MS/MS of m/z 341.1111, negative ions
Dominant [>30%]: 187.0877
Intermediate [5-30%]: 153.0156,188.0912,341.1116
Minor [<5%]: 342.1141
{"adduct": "[M-H]-", "neutral_mass": "342.1180", "formula": "C19H16F2N2O2", "rdbe": "12", "groups": "amide; lactam; benzene ring; pyrrolidine; aryl fluoride", "smiles": "O=C(Cc1cc(F)ccc1F)N1CCC2(C1)C(=O)Nc1ccccc12", "instrument": "Bruker timsTOF Pro 2", "collision_energy": "20 eV", "ccs": "180.3"}
